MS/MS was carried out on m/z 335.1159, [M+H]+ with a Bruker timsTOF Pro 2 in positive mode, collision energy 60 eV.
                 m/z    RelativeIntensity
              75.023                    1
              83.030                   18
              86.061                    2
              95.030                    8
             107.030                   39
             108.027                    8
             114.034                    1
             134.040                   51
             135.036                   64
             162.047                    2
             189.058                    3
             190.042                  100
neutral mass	334.1077
fragments	190.042 C9H5FN3O+; 189.058 C9H6FN4+; 95.030 C6H4F+
formula	C15H15FN4O4
smiles	O=C(O)CC1COCCN1C(=O)c1cnn(-c2ccc(F)cc2)n1
